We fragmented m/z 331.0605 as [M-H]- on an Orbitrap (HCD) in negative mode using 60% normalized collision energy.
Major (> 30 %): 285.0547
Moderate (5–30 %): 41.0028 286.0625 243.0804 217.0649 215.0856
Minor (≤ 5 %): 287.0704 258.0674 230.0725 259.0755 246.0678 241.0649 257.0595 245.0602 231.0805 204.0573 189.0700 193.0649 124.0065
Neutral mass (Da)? 332.0685. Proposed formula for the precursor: C20H11O5-. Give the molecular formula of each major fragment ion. 287.0704 C19H11O3-, 286.0625 C19H10O3-, 285.0547 C19H9O3-, 259.0755 C18H11O2-, 258.0674 C18H10O2-, 243.0804 C18H11O-, 241.0649 C18H9O-, 41.0028 C2HO-. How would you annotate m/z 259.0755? C18H11O2-. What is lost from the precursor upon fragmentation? CO2 (carbon dioxide) to 287.0704; CH2O2 (formic acid (or H2O + CO)) to 285.0547. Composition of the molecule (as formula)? C20H12O5. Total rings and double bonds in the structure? 15. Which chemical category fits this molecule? Organoheterocyclic compounds > Benzopyrans > 1-benzopyrans. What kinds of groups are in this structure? lactone, phenol, benzene ring. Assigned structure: c12ccc(O)cc1Oc1cc(O)ccc1C21OC(=O)c2ccccc21. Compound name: fluorescein.
